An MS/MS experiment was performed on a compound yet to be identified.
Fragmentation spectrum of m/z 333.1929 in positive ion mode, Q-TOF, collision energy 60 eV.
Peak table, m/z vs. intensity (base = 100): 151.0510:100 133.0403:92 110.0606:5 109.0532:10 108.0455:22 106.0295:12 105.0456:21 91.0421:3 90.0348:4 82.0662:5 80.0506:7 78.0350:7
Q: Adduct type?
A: [M+H]+
Q: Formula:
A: C17H24N4O3
Q: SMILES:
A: CCCOc1ccc(CNC(=O)N(C)Cc2c(C)noc2C)cn1
